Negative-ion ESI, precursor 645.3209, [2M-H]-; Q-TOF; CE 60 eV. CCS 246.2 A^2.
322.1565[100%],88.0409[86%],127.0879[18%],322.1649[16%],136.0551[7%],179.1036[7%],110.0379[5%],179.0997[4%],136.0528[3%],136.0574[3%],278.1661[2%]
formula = C16H22FN3O3
fragments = 136.0551 C8H7FN-; 127.0879 C6H11N2O-; 88.0409 C3H6NO2-
smiles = CC(NC(=O)C(C)N1CCN(c2ccc(F)cc2)CC1)C(=O)O
